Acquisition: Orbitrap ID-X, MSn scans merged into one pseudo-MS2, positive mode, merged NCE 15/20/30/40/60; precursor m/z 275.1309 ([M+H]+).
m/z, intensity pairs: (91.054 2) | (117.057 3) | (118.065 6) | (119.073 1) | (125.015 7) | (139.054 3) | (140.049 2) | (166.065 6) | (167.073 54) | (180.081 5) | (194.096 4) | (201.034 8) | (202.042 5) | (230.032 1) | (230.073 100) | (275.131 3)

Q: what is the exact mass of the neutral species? 274.1237. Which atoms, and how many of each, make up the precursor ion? C16H20ClN2+. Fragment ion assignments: 230.073 C14H13ClN+; 201.034 C12H8ClN+; 167.073 C12H9N+; 125.015 C7H6Cl+; 118.065 C8H8N+. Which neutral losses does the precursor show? C2H7N (dimethylamine or ethylamine) to 230.073. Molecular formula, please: C16H19ClN2. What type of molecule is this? Pyridines and derivatives / Pheniramines. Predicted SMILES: CN(C)CCC(c1ccc(Cl)cc1)c1ccccn1. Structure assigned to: Dexchlorpheniramine.
